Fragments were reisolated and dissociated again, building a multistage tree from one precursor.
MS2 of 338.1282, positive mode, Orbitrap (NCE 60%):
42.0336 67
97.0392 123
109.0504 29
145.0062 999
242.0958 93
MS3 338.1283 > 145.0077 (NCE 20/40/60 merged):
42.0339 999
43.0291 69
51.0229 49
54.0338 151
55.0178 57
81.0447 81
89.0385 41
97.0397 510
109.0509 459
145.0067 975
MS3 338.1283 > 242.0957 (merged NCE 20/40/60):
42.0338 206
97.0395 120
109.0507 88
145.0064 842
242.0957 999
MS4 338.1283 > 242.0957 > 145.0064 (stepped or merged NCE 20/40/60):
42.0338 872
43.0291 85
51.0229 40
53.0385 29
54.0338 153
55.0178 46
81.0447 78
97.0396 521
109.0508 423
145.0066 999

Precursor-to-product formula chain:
C14H20N5O3S+ -(C10H15N3O)-> C4H5N2O2S+
C14H20N5O3S+ -(C4H4N2O)-> C10H16N3O2S+ -(C6H11N)-> C4H5N2O2S+
{"adduct": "[M+H]+", "formula": "C14H19N5O3S", "smiles": "Cn1cc(S(=O)(=O)N2CCC(COc3ncccn3)CC2)cn1"}
